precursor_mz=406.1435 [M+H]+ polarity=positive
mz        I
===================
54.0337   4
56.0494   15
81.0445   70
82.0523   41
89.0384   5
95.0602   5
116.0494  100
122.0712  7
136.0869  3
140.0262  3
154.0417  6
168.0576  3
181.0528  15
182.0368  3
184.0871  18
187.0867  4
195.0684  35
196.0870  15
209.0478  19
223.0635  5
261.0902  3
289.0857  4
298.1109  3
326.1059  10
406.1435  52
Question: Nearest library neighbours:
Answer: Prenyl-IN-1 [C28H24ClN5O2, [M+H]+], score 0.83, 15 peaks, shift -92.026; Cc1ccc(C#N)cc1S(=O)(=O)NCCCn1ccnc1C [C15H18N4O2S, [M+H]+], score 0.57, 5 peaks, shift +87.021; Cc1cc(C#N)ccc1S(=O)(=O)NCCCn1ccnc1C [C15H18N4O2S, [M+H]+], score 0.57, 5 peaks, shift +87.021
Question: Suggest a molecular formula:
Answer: C22H20ClN5O
Question: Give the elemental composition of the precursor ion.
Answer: C22H21ClN5O+
Question: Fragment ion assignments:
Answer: 116.0494 C8H6N+; 82.0523 C4H6N2+; 81.0445 C4H5N2+
Question: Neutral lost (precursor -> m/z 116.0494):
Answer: C14H15ClN4O
Question: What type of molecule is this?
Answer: Diazinanes / Piperazines
Question: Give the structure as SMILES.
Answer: C1CN(c2cccc(Cl)c2)C(=O)CN1Cc1cncn1Cc1ccc(C#N)cc1
Question: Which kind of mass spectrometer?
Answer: Orbitrap ID-X
Question: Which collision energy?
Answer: merged NCE 20/45/60
